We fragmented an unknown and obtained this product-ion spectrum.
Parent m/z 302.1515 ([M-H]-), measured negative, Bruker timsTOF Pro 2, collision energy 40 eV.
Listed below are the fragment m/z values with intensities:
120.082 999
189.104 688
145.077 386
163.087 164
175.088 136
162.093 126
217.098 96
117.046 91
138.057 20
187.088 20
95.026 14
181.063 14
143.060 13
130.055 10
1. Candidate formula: C16H21N3O3
2. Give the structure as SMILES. CC(C)c1ccc(C(=O)NC2CC(=O)N(C(C)C)C2=O)cn1
